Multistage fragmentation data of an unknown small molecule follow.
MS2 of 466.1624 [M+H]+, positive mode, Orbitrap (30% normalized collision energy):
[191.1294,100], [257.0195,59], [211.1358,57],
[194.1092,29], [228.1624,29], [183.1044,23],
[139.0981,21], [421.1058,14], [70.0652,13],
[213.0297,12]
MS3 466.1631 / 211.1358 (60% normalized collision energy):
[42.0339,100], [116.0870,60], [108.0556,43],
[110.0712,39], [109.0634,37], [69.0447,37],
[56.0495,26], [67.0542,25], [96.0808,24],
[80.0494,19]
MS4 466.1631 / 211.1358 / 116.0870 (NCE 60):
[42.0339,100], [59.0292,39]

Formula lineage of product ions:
C20H23F3N7OS+, minus C10H7F2N3OS gives C10H16FN4+, minus C4H5N3 gives C6H11FN+
Write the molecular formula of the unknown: C20H22F3N7OS. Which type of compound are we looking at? Thiazoles. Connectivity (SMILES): Cn1ncc(NC(=O)c2nc(-c3c(F)cccc3F)sc2N)c1N1CCC(N)C(F)CC1.
